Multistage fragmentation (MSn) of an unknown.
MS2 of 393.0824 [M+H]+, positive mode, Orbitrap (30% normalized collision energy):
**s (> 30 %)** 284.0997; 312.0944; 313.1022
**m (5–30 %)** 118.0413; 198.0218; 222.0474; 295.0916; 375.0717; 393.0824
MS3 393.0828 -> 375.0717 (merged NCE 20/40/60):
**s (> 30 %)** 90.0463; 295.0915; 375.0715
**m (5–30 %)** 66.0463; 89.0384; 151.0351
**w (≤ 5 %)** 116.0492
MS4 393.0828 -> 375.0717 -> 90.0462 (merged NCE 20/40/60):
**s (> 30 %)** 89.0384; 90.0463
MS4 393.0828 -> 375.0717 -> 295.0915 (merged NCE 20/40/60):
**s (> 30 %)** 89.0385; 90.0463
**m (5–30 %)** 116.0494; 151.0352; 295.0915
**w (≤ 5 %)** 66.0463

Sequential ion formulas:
C17H15F2N4O3S+ -(H2O)-> C17H13F2N4O2S+ -(H2NO2S)-> C17H11F2N3+
FORMULA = C17H14F2N4O3S
SMILES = Fc1cc(F)cc(-c2cc(NC(=O)c3ccc(CS(N)(=O)=O)cc3)n[nH]2)c1
